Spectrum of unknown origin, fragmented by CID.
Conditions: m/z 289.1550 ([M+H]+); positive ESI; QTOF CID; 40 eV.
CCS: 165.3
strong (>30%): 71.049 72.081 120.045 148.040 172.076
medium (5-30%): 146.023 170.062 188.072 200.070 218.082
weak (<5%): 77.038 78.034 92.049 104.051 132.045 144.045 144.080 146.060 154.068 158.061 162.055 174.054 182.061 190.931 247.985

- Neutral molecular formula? C16H20N2O3
- Proposed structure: O=C(Nc1ccccc1C(=O)N1CCCC1)C1CCCO1
